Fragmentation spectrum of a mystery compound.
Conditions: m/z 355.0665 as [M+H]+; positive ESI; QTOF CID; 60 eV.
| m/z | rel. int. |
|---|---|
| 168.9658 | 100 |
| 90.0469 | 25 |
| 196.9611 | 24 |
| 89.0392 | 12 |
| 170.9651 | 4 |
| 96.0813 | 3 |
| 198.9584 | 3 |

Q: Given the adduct [M+H]+, what is the neutral mass? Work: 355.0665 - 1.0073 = 354.0592 Da.
Elemental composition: C15H19BrN2O3, +3.7 ppm, RDBE 7.
Peak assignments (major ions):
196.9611 C8H6BrO+, loss of C7H14N2O2
168.9658 C7H6Br+, loss of C8H14N2O3
90.0469 C7H6+, loss of C8H14BrN2O3
89.0392 C7H5+, loss of C8H15BrN2O3
Fragment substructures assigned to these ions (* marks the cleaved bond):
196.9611 *C(=O)c1cccc(Br)c1C
168.9658 *c1cccc(Br)c1C
90.0469 *c1cccc(*)c1C
89.0392 *c1cccc(*)c1C
Our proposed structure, Cc1c(Br)cccc1C(=O)N1CCCC(O)(CC(N)=O)C1, matches the formula C15H19BrN2O3.
